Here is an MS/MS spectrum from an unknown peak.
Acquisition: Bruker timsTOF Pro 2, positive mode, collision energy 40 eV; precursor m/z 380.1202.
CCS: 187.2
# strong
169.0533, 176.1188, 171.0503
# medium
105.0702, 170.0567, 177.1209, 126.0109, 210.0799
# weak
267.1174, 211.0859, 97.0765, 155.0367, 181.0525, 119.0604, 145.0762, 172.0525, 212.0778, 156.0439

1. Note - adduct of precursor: [M+H]+
2. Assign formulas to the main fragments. 210.0799 C10H13ClN3+, 176.1188 C10H14N3+, 169.0533 C8H10ClN2+, 126.0109 C6H5ClN+, 105.0702 C8H9+
3. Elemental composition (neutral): C18H22ClN3O2S
4. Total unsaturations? 9
5. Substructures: tertiary amine; sulfonamide; benzene ring; pyridine; piperazine; aryl chloride
6. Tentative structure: Cc1ccc(S(=O)(=O)N2CCN(Cc3ccncc3Cl)CC2)c(C)c1
